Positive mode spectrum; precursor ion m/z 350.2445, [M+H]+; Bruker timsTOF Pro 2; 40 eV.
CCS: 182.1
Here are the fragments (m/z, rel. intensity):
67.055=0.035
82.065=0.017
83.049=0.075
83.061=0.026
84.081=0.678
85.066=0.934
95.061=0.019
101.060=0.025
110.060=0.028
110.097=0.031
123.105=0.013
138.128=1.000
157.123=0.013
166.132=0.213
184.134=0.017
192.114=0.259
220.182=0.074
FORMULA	C19H31N3O3
NAME	3-methyl-1-[3-(4-methyl-1H-pyrazol-1-yl)piperidin-1-yl]-2-[(oxolan-2-yl)methoxy]butan-1-one
SMILES	Cc1cnn(C2CCCN(C(=O)C(OCC3CCCO3)C(C)C)C2)c1
